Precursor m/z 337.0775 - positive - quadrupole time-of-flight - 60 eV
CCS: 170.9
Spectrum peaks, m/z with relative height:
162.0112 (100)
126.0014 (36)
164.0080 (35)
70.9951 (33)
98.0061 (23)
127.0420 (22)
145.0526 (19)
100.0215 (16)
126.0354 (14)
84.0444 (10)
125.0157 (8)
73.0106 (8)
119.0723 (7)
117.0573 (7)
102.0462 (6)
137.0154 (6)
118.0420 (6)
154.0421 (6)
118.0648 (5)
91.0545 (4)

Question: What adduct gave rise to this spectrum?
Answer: [M+H]+
Question: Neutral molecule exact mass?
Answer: 336.0699
Question: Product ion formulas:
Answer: 162.0112 C9H5ClN+; 126.0014 C5H4NOS+; 100.0215 C4H6NS+; 98.0061 C4H4NS+; 84.0444 C4H6NO+
Question: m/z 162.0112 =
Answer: C9H5ClN+
Question: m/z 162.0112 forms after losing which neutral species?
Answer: C7H13NO2S
Question: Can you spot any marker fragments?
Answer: 125.0157 = chlorobenzyl
Question: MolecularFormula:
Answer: C16H17ClN2O2S
Question: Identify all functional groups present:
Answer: amide, benzene ring, morpholine, thiazole, aryl chloride
Question: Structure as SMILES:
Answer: Cc1ncsc1C(=O)N1CC(c2cccc(Cl)c2)OCC1C
